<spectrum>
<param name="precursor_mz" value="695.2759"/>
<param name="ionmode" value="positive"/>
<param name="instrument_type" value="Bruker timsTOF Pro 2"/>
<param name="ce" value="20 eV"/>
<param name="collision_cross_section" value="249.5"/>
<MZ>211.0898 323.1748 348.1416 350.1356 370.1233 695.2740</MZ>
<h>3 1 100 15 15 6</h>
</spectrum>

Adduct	[2M+H]+
Formula	C14H25N3O3S2
Fragments	211.0898 C10H15N2OS+
Groups	sulfonamide; urea; thiophene
Smiles	CCN(CC)S(=O)(=O)c1ccc(CCNC(=O)NC(C)C)s1
